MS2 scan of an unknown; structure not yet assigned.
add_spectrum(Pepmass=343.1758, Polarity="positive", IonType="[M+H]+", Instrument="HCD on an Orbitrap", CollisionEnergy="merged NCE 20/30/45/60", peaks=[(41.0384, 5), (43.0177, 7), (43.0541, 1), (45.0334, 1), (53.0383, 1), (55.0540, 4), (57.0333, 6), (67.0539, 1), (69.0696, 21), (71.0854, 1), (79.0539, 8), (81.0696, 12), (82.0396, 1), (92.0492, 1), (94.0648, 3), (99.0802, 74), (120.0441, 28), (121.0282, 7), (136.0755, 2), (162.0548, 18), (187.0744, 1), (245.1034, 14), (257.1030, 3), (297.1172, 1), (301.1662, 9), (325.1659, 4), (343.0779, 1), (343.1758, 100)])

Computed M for [M+H]+: 343.1758 - 1.0073 = 342.1685
How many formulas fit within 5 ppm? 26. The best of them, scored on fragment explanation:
C13H23ClN8O +0.6 ppm, 100%
C18H22N4O3 -1.9 ppm, 100%
C11H19FN10O2 +2.6 ppm, 100%
Rather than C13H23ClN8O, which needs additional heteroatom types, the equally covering C18H22N4O3 is selected (-1.9 ppm, RDBE 10).
My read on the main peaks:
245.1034 C12H13N4O2+, loss of C6H10O
162.0548 C9H8NO2+, loss of C9H15N3O
120.0441 C7H6NO+, loss of C11H17N3O2
99.0802 C6H11O+, loss of C12H12N4O2
69.0696 C5H9+, loss of C13H14N4O3
Cleaved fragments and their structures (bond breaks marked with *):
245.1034 *n1cc(NC(=O)c2ccc(NC(C)=O)cc2)cn1
162.0548 *C(=O)c1ccc(NC(C)=O)cc1
99.0802 *CC1CCOCC1
Structure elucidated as O=C(C)Nc1ccc(C(=O)Nc2cnn(CC3CCOCC3)c2)cc1; its formula is C18H22N4O3.
